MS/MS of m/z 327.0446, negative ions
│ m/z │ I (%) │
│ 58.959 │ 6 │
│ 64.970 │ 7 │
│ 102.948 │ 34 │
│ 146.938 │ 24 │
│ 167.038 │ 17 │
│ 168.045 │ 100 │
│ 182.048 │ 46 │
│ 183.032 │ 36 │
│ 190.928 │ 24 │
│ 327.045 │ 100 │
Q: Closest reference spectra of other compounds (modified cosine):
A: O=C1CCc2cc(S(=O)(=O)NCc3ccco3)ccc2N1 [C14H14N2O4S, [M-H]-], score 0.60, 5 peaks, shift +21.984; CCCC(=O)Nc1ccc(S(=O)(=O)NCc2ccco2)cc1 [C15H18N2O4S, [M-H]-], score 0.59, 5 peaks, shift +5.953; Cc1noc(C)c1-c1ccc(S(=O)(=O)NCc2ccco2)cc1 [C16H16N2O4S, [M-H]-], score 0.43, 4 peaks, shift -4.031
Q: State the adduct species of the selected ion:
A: [M-H]-
Q: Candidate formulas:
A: C16H12N2O4S (+0.3 ppm), C10H18Cl2N4O2S (-2.7 ppm), C8H12Cl2F2N8 (-3.4 ppm); 56 CHNOPSFCl formulas within 5 ppm
Q: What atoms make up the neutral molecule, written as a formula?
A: C16H12N2O4S
Q: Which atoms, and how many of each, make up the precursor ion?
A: C16H11N2O4S-
Q: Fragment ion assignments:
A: 168.045 C11H6NO-; 64.970 HO2S-
Q: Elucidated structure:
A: O=C1Nc2ccc(S(=O)(=O)NCc3ccco3)c3cccc1c23
Q: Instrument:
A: Orbitrap ID-X
Q: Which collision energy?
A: stepped or merged NCE 20/45/60
